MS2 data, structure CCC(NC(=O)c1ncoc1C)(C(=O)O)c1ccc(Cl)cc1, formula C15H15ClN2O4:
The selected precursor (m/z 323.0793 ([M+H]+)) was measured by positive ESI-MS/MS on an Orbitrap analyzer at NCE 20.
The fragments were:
**>30%** 57.0332, 127.0498, 141.0098, 169.0413
**5-30%** 128.0337, 197.0361, 244.9727, 277.0738
